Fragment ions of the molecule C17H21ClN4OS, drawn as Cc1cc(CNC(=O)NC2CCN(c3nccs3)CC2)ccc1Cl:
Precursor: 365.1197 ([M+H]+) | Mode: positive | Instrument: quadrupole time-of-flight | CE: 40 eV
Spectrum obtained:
139.032 (100), 113.018 (97), 167.065 (81), 210.071 (79), 165.050 (5), 184.092 (5), 103.055 (3)
CCS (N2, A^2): 180.0
